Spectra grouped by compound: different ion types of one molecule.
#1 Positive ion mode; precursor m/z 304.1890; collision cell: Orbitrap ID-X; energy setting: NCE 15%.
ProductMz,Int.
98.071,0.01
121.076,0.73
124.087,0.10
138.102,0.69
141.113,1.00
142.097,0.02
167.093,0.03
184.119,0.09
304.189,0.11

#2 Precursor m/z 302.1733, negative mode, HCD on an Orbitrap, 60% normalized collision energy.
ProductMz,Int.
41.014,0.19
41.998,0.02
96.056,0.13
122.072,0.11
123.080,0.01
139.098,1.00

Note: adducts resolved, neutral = 303.1817 from 304.1890 as [M+H]+, 303.1806 from 302.1733 as [M-H]-.
1. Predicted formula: C14H21N7O
2. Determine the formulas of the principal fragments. from the [M-H]- precursor, 139.098 C6H11N4-; 122.072 C6H8N3-; 96.056 C4H6N3-; 41.014 CHN2-
3. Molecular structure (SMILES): CCc1nc(C(C)NC(=O)NC2CCCc3cn[nH]c32)n[nH]1
